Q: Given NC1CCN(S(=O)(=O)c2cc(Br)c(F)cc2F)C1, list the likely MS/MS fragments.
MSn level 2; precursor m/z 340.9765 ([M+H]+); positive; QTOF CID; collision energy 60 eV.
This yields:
strong (>30%): 112.013 [C6H2F2+] 178.931 190.932 [C6H2BrF2+]
medium (5-30%): 206.925 218.938
